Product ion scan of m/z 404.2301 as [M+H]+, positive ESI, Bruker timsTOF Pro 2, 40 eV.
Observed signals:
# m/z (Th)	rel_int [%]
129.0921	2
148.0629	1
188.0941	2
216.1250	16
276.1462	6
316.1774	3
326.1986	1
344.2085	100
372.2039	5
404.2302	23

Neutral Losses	CH4O (methanol) to 372.2039; C4H8O2 (C4H8O2) to 316.1774
Formula	C20H29N5O4
Rdbe	9
Smiles	COC(=O)C1(C)CCCN(c2ncnc3c2ncn3CC(CO)C2CCOC2)C1
